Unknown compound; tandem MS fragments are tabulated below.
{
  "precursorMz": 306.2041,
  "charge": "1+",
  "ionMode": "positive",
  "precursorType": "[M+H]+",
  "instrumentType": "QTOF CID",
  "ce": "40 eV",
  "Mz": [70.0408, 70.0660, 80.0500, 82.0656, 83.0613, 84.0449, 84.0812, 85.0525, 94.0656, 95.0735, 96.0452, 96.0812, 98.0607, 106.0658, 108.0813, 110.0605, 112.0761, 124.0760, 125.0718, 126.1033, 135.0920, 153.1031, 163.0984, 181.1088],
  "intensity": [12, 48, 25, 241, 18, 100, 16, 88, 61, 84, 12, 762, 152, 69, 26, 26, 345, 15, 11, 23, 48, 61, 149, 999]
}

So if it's [M+H]+, the molecule itself is 306.2041 - 1.0073 = 305.1968 Da.
Considering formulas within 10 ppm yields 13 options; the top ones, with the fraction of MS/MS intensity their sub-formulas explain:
C14H23N7O +1.4 ppm, 100%
C13H27N3O5 +5.7 ppm, 90%
C18H27NO3 -7.4 ppm, 96%
The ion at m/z 125.0718 discriminates the candidates: C14H23N7O gives C6H9N2O+, while C18H27NO3 offers no subformula.
Chosen: C14H23N7O. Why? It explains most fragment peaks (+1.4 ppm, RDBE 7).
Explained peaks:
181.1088 C8H13N4O+, loss of C6H11N3
163.0984 C8H11N4+, loss of C6H13N3O
112.0761 C6H10NO+, loss of C8H14N6
98.0607 C5H8NO+, loss of C9H16N6
96.0812 C6H10N+, loss of C8H14N6O
84.0449 C4H6NO+, loss of C10H18N6
82.0656 C5H8N+, loss of C9H16N6O
Portions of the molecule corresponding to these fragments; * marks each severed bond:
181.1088 *CN1CCC(O)(Cn2ccnn2)C1
163.0984 *CN1CCC(*)(Cn2ccnn2)C1
112.0761 *CN1CCC(O)(C*)C1
84.0449 *N1CCC(*)(O)C1
Candidate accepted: C1N(Cc2ncnn2CC(C)C)CCC1(O)Cn1ccnn1, C14H23N7O.
